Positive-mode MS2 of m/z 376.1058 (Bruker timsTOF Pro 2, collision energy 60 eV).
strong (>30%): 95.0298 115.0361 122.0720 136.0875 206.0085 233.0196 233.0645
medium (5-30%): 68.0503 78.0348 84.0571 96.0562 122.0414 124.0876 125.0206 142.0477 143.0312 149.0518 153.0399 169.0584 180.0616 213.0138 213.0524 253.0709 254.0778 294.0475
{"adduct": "[M+H]+", "neutral_mass": "375.0977", "precursor_ion": "C14H17F3N5O2S+", "fragments": "233.0196 C8H7F2N2O2S+, 206.0085 C7H6F2NO2S+, 84.0571 C3H6N3+", "formula": "C14H16F3N5O2S", "rdbe": "8", "groups": "aniline nitrogen; sulfonamide; benzene ring; trifluoromethyl", "smiles": "n1(C2CC2)c(C)nnc1CNc1ccc(S(N)(=O)=O)cc1C(F)(F)F"}
